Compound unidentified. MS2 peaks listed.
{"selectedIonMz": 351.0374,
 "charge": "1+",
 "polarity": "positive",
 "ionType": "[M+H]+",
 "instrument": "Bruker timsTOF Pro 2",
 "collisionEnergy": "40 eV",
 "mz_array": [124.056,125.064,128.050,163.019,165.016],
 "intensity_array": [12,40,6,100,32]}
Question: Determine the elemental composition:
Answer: C16H12ClFN2O2S
Question: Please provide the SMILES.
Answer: Cc1ccc(NS(=O)(=O)c2ccc(Cl)c3ncccc23)c(F)c1
